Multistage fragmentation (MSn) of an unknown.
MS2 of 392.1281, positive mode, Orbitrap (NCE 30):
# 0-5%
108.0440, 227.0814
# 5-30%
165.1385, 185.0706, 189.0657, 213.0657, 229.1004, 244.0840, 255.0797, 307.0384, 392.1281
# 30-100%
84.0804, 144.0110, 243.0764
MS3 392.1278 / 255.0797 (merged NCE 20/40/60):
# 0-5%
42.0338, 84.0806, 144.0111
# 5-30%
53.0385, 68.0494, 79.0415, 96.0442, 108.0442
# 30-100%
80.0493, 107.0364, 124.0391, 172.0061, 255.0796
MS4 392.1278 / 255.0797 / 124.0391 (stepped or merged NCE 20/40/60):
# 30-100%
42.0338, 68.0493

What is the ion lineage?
C18H22N3O5S+, minus C7H7NO2 gives C11H15N2O3S+, minus C5H9NOS gives C6H6NO2+
Question: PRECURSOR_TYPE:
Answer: [M+H]+
Question: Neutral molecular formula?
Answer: C18H21N3O5S
Question: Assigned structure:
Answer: Cn1cc(S(=O)(=O)N2CCCCC2)cc1C(=O)Nc1ccc2c(c1)OCO2
